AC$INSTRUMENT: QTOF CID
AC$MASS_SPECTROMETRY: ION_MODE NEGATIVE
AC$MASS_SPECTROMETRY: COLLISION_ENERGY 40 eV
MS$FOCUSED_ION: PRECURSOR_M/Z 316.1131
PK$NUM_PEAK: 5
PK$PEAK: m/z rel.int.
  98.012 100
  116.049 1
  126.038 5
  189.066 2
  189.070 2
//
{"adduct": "[M-H]-", "formula": "C16H19N3O2S", "groups": "amide; benzene ring; thiazole", "smiles": "CCCc1ncc(C(=O)NC(Cc2ccccc2)C(N)=O)s1"}
